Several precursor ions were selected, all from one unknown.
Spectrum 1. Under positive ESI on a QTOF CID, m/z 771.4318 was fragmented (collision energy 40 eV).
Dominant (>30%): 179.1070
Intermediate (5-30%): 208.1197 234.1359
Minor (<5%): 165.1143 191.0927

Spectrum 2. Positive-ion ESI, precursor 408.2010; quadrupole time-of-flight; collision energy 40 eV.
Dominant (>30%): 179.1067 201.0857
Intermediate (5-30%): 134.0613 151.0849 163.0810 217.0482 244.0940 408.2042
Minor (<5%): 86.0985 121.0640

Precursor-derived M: 385.2123 from 771.4318 as [2M+H]+, 385.2118 from 408.2010 as [M+Na]+.
formula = C20H27N5O3
fragments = from the [M+Na]+ precursor, 244.0940 C12H15NNaO3+, 179.1067 C11H15O2+, 151.0849 C6H12N2NaO+, 121.0640 C8H9O+
smiles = COc1ccc(C(C)NC(=O)N2CCN(c3ncccn3)CC2)c(C)c1OC
name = N-[1-(3,4-dimethoxy-2-methylphenyl)ethyl]-4-(pyrimidin-2-yl)piperazine-1-carboxamide
